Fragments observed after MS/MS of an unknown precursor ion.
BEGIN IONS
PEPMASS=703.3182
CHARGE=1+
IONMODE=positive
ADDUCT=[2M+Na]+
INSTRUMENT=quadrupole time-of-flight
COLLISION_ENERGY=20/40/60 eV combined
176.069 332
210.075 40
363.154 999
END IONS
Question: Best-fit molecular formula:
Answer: C17H20N6O2
Question: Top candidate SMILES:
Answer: Cc1cc(C)n2ncc(-c3noc(CN4CCCCCC4=O)n3)c2n1
